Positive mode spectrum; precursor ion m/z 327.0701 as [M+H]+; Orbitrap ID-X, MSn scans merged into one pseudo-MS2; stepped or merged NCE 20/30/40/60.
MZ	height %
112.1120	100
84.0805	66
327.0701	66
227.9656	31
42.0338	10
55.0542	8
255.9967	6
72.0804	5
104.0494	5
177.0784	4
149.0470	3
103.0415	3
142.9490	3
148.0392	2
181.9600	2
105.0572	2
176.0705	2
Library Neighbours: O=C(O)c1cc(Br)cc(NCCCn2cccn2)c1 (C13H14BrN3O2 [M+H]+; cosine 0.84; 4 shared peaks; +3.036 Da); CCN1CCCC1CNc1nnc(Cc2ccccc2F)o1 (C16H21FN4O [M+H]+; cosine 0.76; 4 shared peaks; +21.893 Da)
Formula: C14H19BrN2O2
Fragments: 227.9656 C8H7BrNO2+; 112.1120 C7H14N+; 84.0805 C5H10N+
Groups: carboxylic acid; tertiary amine; aniline nitrogen; benzene ring; pyrrolidine; aryl bromide
Smiles: C(CNc1cc(Br)cc(C(=O)O)c1)CN1CCCC1
